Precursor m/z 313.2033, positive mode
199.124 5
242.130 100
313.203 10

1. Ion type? [M+H]+
2. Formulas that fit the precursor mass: C18H24N4O (+3.2 ppm), C15H28N4OS (-7.6 ppm), C15H30F2O2S (+8.2 ppm); 18 CHNOPSFCl formulas within 10 ppm
3. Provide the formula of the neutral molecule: C18H24N4O
4. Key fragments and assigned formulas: 242.130 C14H16N3O+, 199.124 C13H15N2+
5. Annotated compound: 3-cyclopropyl-3-methyl-1-{[1-(3-phenylpropyl)-1H-imidazol-2-yl]methyl}urea
6. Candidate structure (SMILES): CN(C(=O)NCc1nccn1CCCc1ccccc1)C1CC1
7. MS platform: Bruker timsTOF Pro 2
8. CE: 20 eV
9. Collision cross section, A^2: 174.9
